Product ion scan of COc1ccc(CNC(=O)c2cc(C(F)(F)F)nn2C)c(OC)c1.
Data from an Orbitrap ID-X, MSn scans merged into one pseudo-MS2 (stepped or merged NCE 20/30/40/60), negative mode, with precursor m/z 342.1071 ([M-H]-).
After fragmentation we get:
strong (>30%): 149.0327 [C5H4F3N2-] 79.0299 [C4H3N2-] 68.9955 [CF3-]
medium (5-30%): 342.1064 [C15H15F3N3O3-] 65.0143 64.0064 54.0347
weak (<5%): 193.0223 129.0267 [C5H3F2N2-]
